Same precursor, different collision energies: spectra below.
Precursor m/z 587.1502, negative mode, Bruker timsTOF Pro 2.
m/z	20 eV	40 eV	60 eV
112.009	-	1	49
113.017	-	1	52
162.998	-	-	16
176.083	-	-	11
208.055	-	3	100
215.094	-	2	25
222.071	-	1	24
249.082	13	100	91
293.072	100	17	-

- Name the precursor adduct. [2M-H]-
- Annotate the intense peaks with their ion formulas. 293.072 C12H13N4O3S-, 249.082 C11H13N4OS-, 113.017 C4H5N2S-
- Best-fit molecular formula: C12H14N4O3S
- Suggested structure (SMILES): CCCn1cc(C(=O)NCc2nc(C(=O)O)cs2)cn1
